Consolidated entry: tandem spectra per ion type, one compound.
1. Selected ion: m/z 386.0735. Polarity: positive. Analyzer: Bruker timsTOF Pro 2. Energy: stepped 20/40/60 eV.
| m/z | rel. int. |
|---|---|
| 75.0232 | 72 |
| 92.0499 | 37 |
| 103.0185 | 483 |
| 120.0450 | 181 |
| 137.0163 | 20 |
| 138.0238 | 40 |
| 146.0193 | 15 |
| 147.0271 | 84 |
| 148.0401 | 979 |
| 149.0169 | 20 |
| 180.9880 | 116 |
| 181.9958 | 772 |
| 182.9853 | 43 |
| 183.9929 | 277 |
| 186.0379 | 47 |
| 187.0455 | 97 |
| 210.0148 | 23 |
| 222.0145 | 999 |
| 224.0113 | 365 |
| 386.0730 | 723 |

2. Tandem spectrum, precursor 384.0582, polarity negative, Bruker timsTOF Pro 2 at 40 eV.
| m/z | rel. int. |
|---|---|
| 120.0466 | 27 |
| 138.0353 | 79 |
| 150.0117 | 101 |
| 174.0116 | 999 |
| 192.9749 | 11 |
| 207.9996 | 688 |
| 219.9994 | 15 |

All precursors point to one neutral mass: 385.0662 from 386.0735 as [M+H]+, 385.0655 from 384.0582 as [M-H]-.
- Proposed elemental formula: C19H16ClN3O2S
- Peak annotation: from the [M-H]- precursor, 207.9996 C10H7ClNS-
- Give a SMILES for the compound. Cc1sc(CNC(=O)c2ccc(C(N)=O)cc2)nc1-c1ccc(Cl)cc1
